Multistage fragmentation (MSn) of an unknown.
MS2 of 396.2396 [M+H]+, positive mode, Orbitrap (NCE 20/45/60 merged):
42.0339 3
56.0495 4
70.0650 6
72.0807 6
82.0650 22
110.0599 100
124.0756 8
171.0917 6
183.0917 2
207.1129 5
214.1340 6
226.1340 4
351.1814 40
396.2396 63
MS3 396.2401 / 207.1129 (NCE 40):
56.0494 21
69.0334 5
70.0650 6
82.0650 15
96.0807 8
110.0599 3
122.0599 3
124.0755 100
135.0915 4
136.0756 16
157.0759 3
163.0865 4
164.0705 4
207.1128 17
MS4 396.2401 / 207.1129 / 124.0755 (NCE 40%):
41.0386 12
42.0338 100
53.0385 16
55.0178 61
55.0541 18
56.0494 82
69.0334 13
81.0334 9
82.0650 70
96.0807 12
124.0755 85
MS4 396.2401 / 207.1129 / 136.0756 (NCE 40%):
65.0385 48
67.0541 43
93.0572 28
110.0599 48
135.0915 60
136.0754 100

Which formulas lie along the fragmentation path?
C22H30N5O2+, minus C11H15N3 gives C11H15N2O2+, minus C4H5NO gives C7H10NO+
C22H30N5O2+, minus C11H15N3 gives C11H15N2O2+, minus C3H5NO gives C8H10NO+
What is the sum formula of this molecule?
C22H29N5O2
Best-matching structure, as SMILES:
CN(C)CCN1CC(C(=O)N2CCN(c3ccnc4ccccc34)CC2)CC1=O
